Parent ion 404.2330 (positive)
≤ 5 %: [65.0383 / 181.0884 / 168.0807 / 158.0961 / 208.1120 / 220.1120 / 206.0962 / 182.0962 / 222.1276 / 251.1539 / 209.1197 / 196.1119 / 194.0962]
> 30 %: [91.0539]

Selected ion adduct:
[M+H]+
Which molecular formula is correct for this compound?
C25H29N3O2
Which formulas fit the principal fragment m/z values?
181.0884 C13H11N+; 91.0539 C7H7+; 65.0383 C5H5+
Compound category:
Quinolines and derivatives / Indoloquinolines
Which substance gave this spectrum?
metergoline
Report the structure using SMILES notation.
CN1CC(CNC(=O)OCc2ccccc2)CC2c3cccc4c3c(cn4C)CC21
Which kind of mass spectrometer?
Orbitrap ID-X
CE:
NCE 60%
